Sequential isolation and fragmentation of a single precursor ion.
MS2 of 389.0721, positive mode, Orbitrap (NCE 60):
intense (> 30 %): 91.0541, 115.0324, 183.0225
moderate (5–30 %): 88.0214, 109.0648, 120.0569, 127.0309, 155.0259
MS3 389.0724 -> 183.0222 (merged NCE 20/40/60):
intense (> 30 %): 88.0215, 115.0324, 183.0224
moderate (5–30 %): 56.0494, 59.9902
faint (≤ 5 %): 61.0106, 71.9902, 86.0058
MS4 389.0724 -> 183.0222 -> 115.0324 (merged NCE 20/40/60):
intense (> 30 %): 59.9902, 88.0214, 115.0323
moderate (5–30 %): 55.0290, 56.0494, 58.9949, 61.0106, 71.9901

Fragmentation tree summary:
C19H18ClN2O3S+ -(C12H11ClO)-> C7H7N2O2S+ -(C3O2)-> C4H7N2S+
Adduct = [M+H]+
Formula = C19H17ClN2O3S
Smiles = O=c1[nH]c(SCCOc2ccc(Cl)cc2)nc(O)c1Cc1ccccc1
Name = 5-benzyl-2-{[2-(4-chlorophenoxy)ethyl]sulfanyl}-6-hydroxy-4(3H)-pyrimidinone
